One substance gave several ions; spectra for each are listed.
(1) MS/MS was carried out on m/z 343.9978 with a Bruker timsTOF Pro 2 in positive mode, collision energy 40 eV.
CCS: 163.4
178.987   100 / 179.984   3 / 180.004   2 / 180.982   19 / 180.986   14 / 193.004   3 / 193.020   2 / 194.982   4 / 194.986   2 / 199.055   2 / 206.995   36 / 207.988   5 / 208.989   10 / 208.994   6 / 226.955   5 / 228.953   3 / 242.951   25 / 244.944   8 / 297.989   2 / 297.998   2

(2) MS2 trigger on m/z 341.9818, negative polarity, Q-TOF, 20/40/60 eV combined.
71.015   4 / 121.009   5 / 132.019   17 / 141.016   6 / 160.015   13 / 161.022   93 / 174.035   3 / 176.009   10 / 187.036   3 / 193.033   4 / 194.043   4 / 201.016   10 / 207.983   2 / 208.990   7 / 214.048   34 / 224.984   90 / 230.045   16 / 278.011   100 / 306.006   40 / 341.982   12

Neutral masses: 342.9905 from 343.9978 as [M+H]+, 342.9891 from 341.9818 as [M-H]-.
- Elemental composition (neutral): C11H9ClF3NO4S
- Identify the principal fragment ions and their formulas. from the [M-H]- precursor, 306.006 C11H7F3NO4S-, 278.011 C10H7F3NO3S-, 208.990 C7H4F3O2S-, 71.015 C3H3O2-
- Structure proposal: O=C(O)C1CCN1S(=O)(=O)c1cc(C(F)(F)F)ccc1Cl
